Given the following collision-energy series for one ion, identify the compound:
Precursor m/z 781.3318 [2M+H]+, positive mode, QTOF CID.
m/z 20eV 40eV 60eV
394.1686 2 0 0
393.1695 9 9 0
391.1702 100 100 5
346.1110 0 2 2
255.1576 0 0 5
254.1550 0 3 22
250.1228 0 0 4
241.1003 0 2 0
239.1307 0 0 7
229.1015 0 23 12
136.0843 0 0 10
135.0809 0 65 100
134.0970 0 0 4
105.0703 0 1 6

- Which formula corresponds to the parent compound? C20H26N2O4S
- Proposed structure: COc1ccc(C)cc1CC(=O)Nc1cc(S(=O)(=O)N(C)C)cc(C)c1C
